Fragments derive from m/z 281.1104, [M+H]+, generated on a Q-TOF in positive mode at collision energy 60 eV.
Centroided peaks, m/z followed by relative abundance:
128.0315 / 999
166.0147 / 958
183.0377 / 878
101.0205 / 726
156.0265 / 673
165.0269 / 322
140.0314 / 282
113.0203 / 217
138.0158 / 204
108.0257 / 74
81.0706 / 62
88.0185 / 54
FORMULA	C14H14F2N2O2
FRAGMENTS	183.0377 C8H5F2N2O+, 165.0269 C8H3F2N2+, 81.0706 C6H9+
SMILES	C(n1cnc2cc(F)c(F)cc2c1=O)C1(O)CCCC1
